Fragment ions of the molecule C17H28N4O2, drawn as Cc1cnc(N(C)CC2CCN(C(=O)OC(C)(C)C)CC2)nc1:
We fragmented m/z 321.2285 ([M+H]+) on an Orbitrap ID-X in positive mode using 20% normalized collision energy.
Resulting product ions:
strong (>30%): 221.1764 [C12H21N4+] 98.0962 [C6H12N+]
medium (5-30%): 265.1663 [C13H21N4O2+]
